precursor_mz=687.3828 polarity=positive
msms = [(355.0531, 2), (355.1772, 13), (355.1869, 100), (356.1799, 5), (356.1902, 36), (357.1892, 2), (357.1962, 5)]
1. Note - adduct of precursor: [2M+Na]+
2. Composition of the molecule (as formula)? C16H24N6O2
3. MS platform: Bruker timsTOF Pro 2
4. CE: 60 eV
5. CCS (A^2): 265.5
